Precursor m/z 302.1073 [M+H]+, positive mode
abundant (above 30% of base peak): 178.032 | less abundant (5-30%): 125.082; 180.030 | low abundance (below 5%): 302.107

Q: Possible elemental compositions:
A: C14H15N5OS (+1.0 ppm), C13H17ClFN3O2 (+2.3 ppm), C12H20N3O2PS (-4.5 ppm), C19H12FN3 (-5.0 ppm), C11H21F2NO2S2 (+6.1 ppm); 36 CHNOPSFCl formulas within 10 ppm
Q: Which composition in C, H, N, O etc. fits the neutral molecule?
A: C14H15N5OS
Q: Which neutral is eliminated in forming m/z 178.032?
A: C5H8N4
Q: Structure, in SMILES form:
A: o1c(-c2ccsc2)nc(CN2CCn3ncnc3C2)c1C
Q: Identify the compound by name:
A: 5-methyl-2-(thiophen-3-yl)-4-({5H,6H,7H,8H-[1,2,4]triazolo[1,5-a]pyrazin-7-yl}methyl)-1,3-oxazole
Q: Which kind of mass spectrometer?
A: Bruker timsTOF Pro 2
Q: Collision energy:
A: 20 eV
Q: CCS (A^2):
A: 165.0
